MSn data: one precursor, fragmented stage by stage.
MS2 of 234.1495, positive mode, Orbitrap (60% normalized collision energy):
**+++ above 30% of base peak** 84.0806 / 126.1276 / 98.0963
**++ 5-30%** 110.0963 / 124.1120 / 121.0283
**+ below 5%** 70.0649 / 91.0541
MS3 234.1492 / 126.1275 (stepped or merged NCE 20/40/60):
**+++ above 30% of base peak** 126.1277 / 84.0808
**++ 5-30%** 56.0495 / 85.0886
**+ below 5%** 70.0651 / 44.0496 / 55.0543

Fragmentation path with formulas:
C14H20NO2+, minus C6H4O2 gives C8H16N+
1. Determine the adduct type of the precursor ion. [M+H]+
2. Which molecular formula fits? C14H19NO2
3. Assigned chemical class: Organoheterocyclic compounds > Benzodioxanes > Benzo-1,4-dioxanes
4. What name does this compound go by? Piperoxan
5. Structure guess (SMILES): c1ccc2c(c1)OCC(CN1CCCCC1)O2
